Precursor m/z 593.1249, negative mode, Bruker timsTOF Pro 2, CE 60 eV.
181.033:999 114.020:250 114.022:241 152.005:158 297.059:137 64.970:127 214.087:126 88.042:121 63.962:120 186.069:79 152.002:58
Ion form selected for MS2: [2M-H]-. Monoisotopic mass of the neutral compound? 297.0671. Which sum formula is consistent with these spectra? C13H15NO5S. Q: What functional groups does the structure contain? carboxylic acid; alcohol; sulfonamide; benzene ring. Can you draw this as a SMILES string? O=C(O)C1(O)CN(S(=O)(=O)C2Cc3ccccc3C2)C1. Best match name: 1-(2,3-dihydro-1H-indene-2-sulfonyl)-3-hydroxyazetidine-3-carboxylic acid.
